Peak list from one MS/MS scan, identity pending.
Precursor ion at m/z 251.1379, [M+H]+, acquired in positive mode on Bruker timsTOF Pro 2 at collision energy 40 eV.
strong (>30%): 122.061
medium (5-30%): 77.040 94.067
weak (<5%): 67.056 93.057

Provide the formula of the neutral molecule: C13H18N2O3. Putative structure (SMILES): Cc1ccc(C(=O)NC(C)(C(=O)O)C2CC2)n1C.
